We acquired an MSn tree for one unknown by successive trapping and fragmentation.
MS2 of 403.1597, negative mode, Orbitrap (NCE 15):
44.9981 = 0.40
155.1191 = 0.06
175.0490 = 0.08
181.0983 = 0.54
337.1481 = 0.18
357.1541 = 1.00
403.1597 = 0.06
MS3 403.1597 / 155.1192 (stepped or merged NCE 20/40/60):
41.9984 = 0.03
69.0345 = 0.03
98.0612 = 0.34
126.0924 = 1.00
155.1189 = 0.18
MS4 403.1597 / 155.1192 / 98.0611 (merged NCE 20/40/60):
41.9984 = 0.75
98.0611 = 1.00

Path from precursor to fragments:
C17H22F3N4O4-, minus C9H7F3N2O3 gives C8H15N2O-, minus C3H7N gives C5H8NO-
Question: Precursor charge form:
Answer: [M+HCOO]-
Question: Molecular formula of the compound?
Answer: C16H21F3N4O2
Question: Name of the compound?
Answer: N-ethyl-1-{[({[4-(trifluoromethyl)pyridin-3-yl]methyl}carbamoyl)amino]methyl}cyclobutane-1-carboxamide
Question: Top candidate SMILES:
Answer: CCNC(=O)C1(CNC(=O)NCc2cnccc2C(F)(F)F)CCC1
